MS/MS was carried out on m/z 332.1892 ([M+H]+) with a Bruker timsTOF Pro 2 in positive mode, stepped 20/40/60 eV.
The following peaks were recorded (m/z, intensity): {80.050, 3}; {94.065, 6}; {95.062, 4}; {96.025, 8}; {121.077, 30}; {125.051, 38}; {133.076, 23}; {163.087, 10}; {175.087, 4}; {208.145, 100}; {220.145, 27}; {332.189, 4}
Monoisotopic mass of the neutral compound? 331.1808
Which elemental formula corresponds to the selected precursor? C17H23FN5O+
Annotate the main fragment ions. 208.145 C11H18N3O+; 125.051 C6H6FN2+; 121.077 C7H9N2+
Which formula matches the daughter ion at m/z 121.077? C7H9N2+
Neutral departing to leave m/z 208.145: C6H5FN2
MolecularFormula: C17H22FN5O
Determine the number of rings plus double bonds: 9
Which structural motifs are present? lactam, aniline nitrogen, pyridine, pyrazole, aryl fluoride
Molecule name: (5R,6S)-1-ethyl-5-{[(3-fluoropyridin-2-yl)amino]methyl}-6-(1-methyl-1H-pyrazol-4-yl)piperidin-2-one
Please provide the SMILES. c1(NCC2CCC(=O)N(CC)C2c2cnn(C)c2)ncccc1F
